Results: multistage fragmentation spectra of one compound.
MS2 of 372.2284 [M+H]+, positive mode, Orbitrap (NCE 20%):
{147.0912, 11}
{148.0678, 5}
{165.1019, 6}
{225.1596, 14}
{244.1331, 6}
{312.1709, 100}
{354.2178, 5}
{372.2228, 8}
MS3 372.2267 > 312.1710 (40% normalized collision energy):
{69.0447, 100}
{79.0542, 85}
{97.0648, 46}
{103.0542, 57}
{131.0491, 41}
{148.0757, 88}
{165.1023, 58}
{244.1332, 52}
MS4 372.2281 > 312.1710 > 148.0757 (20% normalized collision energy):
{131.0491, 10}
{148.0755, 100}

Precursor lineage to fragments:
C21H30N3O3+ -(C3H8O)-> C18H22N3O2+ -(C9H12N2O)-> C9H10NO+
FORMULA: C21H29N3O3
SMILES: CC(C)OCc1ccccc1CC(=O)NC1CC(Cn2cccn2)CC1O
